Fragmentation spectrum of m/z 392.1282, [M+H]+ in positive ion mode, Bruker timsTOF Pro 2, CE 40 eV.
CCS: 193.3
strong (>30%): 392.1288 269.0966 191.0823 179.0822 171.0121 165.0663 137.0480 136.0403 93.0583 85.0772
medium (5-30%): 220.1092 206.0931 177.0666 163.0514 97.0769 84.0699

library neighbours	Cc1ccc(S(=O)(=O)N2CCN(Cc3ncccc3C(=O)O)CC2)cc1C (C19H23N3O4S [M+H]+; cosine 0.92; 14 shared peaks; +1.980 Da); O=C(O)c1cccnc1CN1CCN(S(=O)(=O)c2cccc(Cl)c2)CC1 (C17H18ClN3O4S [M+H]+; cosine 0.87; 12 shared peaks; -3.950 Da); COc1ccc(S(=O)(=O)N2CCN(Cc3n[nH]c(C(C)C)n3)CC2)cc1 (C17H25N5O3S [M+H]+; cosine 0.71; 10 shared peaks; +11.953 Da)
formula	C18H21N3O5S
groups	carboxylic acid; methoxy; tertiary amine; sulfonamide; benzene ring; pyridine; piperazine
smiles	COc1ccc(S(=O)(=O)N2CCN(Cc3ncccc3C(=O)O)CC2)cc1
